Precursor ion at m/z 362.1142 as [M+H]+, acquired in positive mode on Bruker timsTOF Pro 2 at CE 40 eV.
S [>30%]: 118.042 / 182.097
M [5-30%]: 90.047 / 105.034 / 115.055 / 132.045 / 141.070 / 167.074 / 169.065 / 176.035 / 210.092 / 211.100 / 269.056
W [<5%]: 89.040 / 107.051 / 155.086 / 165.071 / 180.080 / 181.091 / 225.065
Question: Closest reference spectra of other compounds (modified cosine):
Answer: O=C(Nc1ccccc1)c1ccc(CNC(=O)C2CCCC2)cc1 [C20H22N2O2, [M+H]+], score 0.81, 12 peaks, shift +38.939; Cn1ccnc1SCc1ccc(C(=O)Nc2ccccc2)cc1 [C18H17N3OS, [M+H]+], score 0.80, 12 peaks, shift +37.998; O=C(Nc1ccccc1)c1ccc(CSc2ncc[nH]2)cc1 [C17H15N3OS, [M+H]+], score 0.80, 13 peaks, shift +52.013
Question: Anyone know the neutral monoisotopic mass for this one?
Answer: 361.1063
Question: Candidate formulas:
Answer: C20H15N3O4 (+1.8 ppm), C14H26Cl2FNO2S (+6.6 ppm), C11H14F3N9S (+6.7 ppm), C13H20N3O7P (+8.4 ppm); 100 CHNOPSFCl formulas within 10 ppm
Question: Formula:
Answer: C20H15N3O4
Question: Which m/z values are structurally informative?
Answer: 105.034 = benzoyl
Question: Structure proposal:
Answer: O=C(Nc1ccccc1)c1ccc(Cn2nc(-c3ccco3)oc2=O)cc1
Question: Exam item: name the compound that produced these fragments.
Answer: 4-{[5-(furan-2-yl)-2-oxo-2,3-dihydro-1,3,4-oxadiazol-3-yl]methyl}-N-phenylbenzamide
